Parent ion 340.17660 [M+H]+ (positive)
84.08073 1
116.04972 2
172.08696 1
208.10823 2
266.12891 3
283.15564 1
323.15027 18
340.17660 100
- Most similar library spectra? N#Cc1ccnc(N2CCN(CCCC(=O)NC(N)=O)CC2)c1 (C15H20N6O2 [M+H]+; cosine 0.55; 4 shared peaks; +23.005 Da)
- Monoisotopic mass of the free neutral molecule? 339.1695
- Formula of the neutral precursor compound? C18H21N5O2
- Fragmentation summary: 323.15027 C18H19N4O2+
- In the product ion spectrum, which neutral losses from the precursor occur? H3N (ammonia) to 323.15027
- Substructures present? primary amine; nitrile; benzene ring; piperidine; pyrimidine
- Give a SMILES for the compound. Cn1c(=O)cc(N2CCCC(N)C2)n(Cc2ccccc2C#N)c1=O
- Identify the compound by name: Alogliptin
- Instrument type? Orbitrap ID-X
- Energy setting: NCE 15%
